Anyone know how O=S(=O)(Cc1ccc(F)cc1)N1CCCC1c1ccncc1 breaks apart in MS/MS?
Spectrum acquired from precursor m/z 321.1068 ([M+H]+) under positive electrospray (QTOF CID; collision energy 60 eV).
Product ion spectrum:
79.042 395
80.050 107 C5H6N+
92.050 62 C6H6N+
93.058 870 C6H7N+
105.045 73 C6H5N2+
106.066 62 C7H8N+
109.045 117 C7H6F+
119.061 999 C7H7N2+
120.070 382
132.068 74 C8H8N2+
145.077 114
147.092 334
Ion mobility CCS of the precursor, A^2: 170.2
